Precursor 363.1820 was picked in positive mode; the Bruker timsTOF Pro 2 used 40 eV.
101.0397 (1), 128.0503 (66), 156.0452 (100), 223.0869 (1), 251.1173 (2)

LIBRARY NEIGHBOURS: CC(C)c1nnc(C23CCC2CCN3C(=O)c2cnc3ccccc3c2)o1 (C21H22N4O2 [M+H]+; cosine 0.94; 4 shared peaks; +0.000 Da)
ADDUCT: [M+H]+
NEUTRAL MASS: 362.1743
FORMULA: C21H22N4O2
FRAGMENTS: 156.0452 C10H6NO+; 128.0503 C9H6N+
GROUPS: amide; benzene ring; pyridine; pyrrolidine
SMILES: CC(C)c1nnc(C23CCC2CCN3C(=O)c2cncc3ccccc23)o1
NAME: rac-4-[(1R,5R)-1-[5-(propan-2-yl)-1,3,4-oxadiazol-2-yl]-2-azabicyclo[3.2.0]heptane-2-carbonyl]isoquinoline
